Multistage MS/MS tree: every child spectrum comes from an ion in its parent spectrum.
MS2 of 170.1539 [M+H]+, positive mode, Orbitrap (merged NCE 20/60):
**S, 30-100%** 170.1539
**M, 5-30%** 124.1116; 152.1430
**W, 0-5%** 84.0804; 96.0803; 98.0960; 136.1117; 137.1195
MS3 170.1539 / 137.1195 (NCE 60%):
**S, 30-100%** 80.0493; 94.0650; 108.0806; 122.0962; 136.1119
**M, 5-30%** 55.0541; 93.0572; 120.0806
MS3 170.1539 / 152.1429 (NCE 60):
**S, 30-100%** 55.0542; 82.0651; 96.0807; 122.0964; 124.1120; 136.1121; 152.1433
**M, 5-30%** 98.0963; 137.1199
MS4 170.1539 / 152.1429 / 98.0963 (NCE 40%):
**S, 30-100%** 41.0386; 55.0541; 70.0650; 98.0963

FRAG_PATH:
C10H20NO+, minus CH5O gives C9H15N+
C10H20NO+, minus H2O gives C10H18N+, minus C4H6 gives C6H12N+
1. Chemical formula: C10H19NO
2. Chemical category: Alkaloids and derivatives > Lupin alkaloids
3. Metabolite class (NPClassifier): Alkaloids > Lysine alkaloids > Quinolizidine alkaloids
4. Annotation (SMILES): OCC1CCCN2CCCCC12
5. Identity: Lupinine
